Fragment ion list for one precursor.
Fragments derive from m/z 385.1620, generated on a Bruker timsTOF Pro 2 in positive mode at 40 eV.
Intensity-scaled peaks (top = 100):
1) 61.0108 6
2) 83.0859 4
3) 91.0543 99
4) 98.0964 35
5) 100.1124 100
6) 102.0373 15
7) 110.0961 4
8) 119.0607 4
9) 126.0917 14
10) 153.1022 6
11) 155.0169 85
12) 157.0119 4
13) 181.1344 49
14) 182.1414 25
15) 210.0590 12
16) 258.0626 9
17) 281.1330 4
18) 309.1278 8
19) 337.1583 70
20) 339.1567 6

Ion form [M+H]+; neutral M computed as 385.1620 - 1.0073 = 384.1547.
Considering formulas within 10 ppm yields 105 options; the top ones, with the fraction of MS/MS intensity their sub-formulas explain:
C16H22F2N6OS +0.9 ppm, 98%
C18H28N2O3S2 +1.5 ppm, 98%
C14H27F2N4O2PS -3.4 ppm, 68%
Fragment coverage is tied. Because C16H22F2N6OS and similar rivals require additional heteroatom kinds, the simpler C18H28N2O3S2 is chosen (+1.5 ppm; RDBE 6).
Main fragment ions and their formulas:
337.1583 C17H25N2O3S+, loss of methanethiol (CH4S)
181.1344 C10H17N2O+, loss of C8H12O2S2
155.0169 C7H7O2S+, loss of C11H22N2OS
100.1124 C6H14N+, loss of C12H15NO3S2
91.0543 C7H7+, loss of C11H22N2O3S2
Cleavage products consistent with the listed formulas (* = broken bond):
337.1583 *CCC(NS(=O)(=O)c1ccc(C)cc1)C(=O)N1CCC(C)CC1
181.1344 *CCC(N*)C(=O)N1CCC(C)CC1
155.0169 *S(=O)(=O)c1ccc(C)cc1
100.1124 *N1CCC(C)CC1
The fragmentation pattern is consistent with CSCCC(NS(=O)(=O)c1ccc(C)cc1)C(=O)N1CCC(C)CC1, formula C18H28N2O3S2.
